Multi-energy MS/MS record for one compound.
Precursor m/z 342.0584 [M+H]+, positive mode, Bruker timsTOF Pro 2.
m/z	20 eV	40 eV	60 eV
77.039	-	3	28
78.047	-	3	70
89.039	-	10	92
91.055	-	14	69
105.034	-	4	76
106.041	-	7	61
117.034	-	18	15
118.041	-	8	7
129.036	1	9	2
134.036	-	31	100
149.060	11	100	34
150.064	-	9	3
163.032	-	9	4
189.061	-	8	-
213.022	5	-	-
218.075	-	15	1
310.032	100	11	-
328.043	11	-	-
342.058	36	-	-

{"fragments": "328.043 C12H14N3O4S2+; 310.032 C12H12N3O3S2+; 149.060 C9H9O2+; 117.034 C8H5O+; 105.034 C7H5O+; 91.055 C7H7+; 89.039 C7H5+; 77.039 C6H5+", "formula": "C13H15N3O4S2", "smiles": "CCc1nnc(NS(=O)(=O)c2ccc(C)c(C(=O)OC)c2)s1"}
